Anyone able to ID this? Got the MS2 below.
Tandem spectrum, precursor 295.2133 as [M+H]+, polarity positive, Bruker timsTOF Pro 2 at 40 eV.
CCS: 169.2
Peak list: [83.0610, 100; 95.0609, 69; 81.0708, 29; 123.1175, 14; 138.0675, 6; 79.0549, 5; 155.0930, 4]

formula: C15H26N4O2
smiles: Cn1cc(CNC(=O)NC(C)(CO)C2CCCCC2)cn1
